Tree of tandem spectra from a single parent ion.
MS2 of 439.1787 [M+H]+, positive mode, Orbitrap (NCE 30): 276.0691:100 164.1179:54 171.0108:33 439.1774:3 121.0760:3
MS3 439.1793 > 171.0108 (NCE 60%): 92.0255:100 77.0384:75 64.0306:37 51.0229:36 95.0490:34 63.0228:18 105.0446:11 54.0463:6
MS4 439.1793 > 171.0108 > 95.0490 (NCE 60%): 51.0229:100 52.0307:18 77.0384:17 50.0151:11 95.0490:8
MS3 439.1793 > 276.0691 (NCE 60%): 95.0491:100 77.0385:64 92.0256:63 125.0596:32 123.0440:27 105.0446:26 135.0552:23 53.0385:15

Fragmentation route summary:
C23H27N4O3S+ -(C16H20N4)-> C7H7O3S+ -(CO2S)-> C6H7O+
C23H27N4O3S+ -(C9H13N3)-> C14H14NO3S+
Which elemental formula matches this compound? C23H26N4O3S. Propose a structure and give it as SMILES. COc1ccc(S(=O)(=O)Nc2ccc(CN3CCN(c4ccccn4)CC3)cc2)cc1.
